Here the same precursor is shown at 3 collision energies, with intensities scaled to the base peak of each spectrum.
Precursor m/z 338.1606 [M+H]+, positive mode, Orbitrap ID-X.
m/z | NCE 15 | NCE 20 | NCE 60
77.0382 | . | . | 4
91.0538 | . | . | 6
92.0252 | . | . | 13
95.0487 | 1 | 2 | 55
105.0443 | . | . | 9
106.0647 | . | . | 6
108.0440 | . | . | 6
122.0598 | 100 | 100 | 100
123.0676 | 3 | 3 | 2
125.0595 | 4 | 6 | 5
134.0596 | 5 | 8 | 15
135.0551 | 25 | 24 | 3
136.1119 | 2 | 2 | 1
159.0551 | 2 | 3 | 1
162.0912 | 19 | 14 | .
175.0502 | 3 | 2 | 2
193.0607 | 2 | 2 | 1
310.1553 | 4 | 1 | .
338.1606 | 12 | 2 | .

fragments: 162.0912 C10H12NO+; 134.0596 C8H8NO+; 95.0487 C6H7O+
formula: C18H19N5O2
smiles: CCN(C(=O)c1nnn(-c2ccc(OC)cc2)n1)c1ccccc1C
